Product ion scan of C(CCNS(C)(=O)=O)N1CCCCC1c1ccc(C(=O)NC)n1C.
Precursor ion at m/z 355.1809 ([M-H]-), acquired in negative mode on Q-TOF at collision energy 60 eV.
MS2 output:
63.962 45
64.970 10
78.974 62
78.986 62
80.050 29
93.997 100
161.110 20
163.123 6
Ion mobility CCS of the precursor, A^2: 183.2
